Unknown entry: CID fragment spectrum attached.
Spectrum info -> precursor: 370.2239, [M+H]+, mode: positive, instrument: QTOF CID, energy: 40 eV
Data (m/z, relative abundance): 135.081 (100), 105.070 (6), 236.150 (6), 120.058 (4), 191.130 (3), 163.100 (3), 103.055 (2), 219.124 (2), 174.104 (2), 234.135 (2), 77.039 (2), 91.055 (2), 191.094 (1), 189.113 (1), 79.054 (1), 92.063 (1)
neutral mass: 369.2165
precursor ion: C20H28N5O2+
fragments: 236.150 C11H18N5O+, 135.081 C9H11O+, 105.070 C8H9+
formula: C20H27N5O2
rdbe: 10
groups: amide, methoxy, secondary amine, aniline nitrogen, benzene ring, pyrrolidine, pyrimidine
smiles: COc1cc(CNC2CCN(c3nc(C(N)=O)nc(C)c3C)C2)ccc1C
